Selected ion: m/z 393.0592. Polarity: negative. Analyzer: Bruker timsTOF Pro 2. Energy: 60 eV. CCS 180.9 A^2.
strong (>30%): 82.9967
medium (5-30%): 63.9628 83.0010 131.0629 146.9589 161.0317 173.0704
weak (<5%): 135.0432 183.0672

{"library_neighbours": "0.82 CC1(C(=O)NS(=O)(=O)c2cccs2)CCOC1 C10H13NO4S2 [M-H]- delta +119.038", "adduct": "[M-H]-", "formula": "C17H18N2O5S2", "fragments": "173.0704 C10H9N2O-; 146.9589 C4H3O2S2-; 131.0629 C8H7N2-; 82.9967 C4H3S-; 63.9628 O2S-", "smiles": "Cc1cccc(C(=O)N2CCCC2)c1NS(=O)(=O)c1csc(C(=O)O)c1", "name": "4-{[2-methyl-6-(pyrrolidine-1-carbonyl)phenyl]sulfamoyl}thiophene-2-carboxylic acid"}
